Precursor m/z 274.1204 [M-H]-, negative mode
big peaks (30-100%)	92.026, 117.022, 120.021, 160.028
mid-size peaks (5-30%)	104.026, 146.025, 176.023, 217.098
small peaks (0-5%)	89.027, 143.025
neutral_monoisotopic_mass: 275.1270. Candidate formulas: C14H17N3O3 (+2.5 ppm), C10H21F3NO2P (+5.4 ppm), C8H18N7O2P (+6.2 ppm), C9H17F4N3O2 (+7.2 ppm), C14H17F4N (-7.4 ppm); 17 CHNOPSFCl formulas within 10 ppm. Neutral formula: C14H17N3O3. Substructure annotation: amide, benzene ring. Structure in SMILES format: Cc1nonc1NC(=O)c1ccc(OCC(C)C)cc1. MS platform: Bruker timsTOF Pro 2. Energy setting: 40 eV. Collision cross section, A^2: 172.9.
